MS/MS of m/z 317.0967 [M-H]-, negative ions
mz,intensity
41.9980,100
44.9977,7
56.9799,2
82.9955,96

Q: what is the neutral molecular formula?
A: C16H18N2O3S
Q: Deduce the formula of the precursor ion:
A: C16H17N2O3S-
Q: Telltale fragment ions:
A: 41.9980 = cyanate
Q: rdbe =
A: 9
Q: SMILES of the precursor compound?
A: c1csc(C(=O)NCCNC(=O)c2cccc(C)c2OC)c1
Q: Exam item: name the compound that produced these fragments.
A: N-(2-{[(2-methoxy-3-methylphenyl)carbonyl]amino}ethyl)thiophene-2-carboxamide
Q: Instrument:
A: Orbitrap ID-X
Q: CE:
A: NCE 60
